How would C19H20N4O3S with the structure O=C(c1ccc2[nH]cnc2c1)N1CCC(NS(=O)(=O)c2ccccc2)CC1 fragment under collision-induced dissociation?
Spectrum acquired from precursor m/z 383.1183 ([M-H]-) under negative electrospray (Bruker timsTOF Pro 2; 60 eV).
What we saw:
63.963(107)[O2S-] 92.051(690)[C6H6N-] 93.035(43)[C6H5O-] 116.038(70) 117.047(122)[C7H5N2-] 118.066(375) 141.001(209)[C6H5O2S-] 156.013(1000)[C6H6NO2S-] 163.055(87) 172.051(239)[C9H6N3O-] 182.029(97)[C8H8NO2S-] 186.068(311)[C10H8N3O-] 226.099(76)[C13H12N3O-] 239.086(766)[C11H15N2O2S-] 240.094(31) 241.110(109)[C13H13N4O-]
CCS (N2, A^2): 188.2
